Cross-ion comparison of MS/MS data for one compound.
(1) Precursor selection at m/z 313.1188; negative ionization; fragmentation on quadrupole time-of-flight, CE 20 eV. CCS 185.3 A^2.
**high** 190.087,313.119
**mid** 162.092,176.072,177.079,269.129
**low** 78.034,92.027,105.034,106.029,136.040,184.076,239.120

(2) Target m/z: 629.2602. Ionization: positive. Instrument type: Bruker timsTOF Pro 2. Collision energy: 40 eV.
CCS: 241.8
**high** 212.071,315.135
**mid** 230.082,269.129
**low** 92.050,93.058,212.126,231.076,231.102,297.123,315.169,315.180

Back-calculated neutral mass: 314.1261 from 313.1188 as [M-H]-, 314.1265 from 629.2602 as [2M+H]+.
{"formula": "C17H18N2O4", "fragments": "from the [2M+H]+ precursor, 315.135 C17H19N2O4+, 297.123 C17H17N2O3+, 269.129 C16H17N2O2+, 212.071 C13H10NO2+, 92.050 C6H6N+", "smiles": "CCC(NC(=O)c1cccc(OCc2cccnc2)c1)C(=O)O"}
